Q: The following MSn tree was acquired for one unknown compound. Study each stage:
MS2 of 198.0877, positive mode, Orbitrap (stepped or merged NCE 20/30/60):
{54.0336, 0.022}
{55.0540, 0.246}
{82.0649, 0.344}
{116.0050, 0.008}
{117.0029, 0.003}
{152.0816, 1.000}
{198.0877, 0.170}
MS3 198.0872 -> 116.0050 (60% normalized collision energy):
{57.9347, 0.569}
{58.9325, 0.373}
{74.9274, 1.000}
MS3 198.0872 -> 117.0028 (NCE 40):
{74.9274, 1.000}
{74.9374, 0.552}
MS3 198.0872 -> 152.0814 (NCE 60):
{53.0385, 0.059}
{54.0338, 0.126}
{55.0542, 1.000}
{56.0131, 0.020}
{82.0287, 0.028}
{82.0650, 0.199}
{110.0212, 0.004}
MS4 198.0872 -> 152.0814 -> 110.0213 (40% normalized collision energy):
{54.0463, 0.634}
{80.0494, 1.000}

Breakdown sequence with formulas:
C8H12N3O3+ -(CH2O2)-> C7H10N3O+
Adduct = [M+H]+
Formula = C8H11N3O3
Smiles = O=C(O)Cn1nc2n(c1=O)CCCC2
